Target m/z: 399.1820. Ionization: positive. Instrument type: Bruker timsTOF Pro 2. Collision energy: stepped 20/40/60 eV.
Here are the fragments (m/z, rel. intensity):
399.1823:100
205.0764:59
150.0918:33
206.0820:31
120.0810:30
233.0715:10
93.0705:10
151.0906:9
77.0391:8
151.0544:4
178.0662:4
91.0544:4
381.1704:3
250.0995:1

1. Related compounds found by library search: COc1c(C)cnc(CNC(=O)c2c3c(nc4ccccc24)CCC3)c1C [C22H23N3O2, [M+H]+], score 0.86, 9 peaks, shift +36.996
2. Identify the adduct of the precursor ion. [M+H]+
3. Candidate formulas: C24H22N4O2 (+1.1 ppm), C14H31N4O5PS (-1.4 ppm), C18H29F3O4S (+2.2 ppm), C19H23ClN8 (+3.3 ppm), C20H28ClFN2O3 (-6.3 ppm); 104 CHNOPSFCl formulas within 10 ppm
4. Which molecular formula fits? C24H22N4O2
5. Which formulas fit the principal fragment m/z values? 233.0715 C15H9N2O+; 205.0764 C14H9N2+; 150.0918 C9H12NO+; 120.0810 C8H10N+; 77.0391 C6H5+
6. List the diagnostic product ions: 77.0391 = phenyl
7. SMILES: COc1c(C)cnc(CNC(=O)c2cc(-c3ccncc3)nc3ccccc23)c1C
